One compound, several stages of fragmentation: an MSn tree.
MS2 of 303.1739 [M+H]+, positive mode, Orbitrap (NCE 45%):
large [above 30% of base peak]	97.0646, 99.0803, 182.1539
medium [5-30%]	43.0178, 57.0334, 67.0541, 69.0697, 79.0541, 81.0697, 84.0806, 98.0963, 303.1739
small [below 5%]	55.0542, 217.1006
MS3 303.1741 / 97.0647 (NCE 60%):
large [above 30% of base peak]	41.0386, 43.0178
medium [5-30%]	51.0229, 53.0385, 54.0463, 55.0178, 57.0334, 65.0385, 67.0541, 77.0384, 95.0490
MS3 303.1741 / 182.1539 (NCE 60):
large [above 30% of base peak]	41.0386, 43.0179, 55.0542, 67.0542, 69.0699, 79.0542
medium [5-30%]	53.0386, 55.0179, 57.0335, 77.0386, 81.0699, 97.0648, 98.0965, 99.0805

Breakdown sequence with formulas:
C14H27N2O3S+, minus C8H18N2O2S gives C6H9O+
C14H27N2O3S+, minus C3H7NO2S gives C11H20NO+
What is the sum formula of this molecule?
C14H26N2O3S
Structure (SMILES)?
O=S(=O)(NC1CCN(CC2CCOCC2)CC1)C1CC1
